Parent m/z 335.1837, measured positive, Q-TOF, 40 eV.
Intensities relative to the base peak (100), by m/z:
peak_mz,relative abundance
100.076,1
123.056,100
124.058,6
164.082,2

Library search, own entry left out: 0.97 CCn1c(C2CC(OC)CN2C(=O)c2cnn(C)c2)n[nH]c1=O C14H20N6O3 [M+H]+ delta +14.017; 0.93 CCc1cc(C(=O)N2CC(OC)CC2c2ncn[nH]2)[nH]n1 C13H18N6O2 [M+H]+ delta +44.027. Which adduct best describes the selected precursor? [M+H]+. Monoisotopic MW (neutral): 334.1753. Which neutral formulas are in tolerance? C15H22N6O3 (+3.2 ppm), C9H24F2N6O5 (-3.6 ppm), C17H28F2O2S (-4.1 ppm), C12H26ClF3N4O (+5.1 ppm), C15H24F6O (+9.8 ppm); 35 CHNOPSFCl formulas within 10 ppm. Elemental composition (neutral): C15H22N6O3. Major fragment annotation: 123.056 C6H7N2O+. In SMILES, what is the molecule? n1[nH]c(=O)n(CC)c1C1CC(OC)CN1C(=O)c1cn(C)nc1C.
